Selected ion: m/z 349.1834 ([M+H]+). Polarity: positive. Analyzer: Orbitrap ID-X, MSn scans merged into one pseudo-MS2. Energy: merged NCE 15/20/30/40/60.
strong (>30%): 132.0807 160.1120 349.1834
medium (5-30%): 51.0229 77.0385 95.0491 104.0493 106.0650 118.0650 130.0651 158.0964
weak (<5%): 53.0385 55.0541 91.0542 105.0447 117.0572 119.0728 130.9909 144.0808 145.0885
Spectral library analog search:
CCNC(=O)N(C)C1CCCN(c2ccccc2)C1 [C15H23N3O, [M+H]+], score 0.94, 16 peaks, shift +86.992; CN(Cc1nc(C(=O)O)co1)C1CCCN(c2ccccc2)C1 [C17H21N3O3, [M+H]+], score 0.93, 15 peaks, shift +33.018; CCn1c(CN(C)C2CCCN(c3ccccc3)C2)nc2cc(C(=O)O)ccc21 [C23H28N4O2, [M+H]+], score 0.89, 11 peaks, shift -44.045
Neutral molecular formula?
C18H22F2N4O
Peak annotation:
160.1120 C11H14N+, 158.0964 C11H12N+, 132.0807 C9H10N+, 130.0651 C9H8N+, 118.0650 C8H8N+, 104.0493 C7H6N+, 95.0491 C6H7O+, 77.0385 C6H5+
Are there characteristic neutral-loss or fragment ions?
77.0385 = phenyl
Detected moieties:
amide; aniline nitrogen; benzene ring; piperidine; pyrazole
Structure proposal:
C1CC(N(C)C(=O)c2ccnn2CC(F)F)CN(c2ccccc2)C1
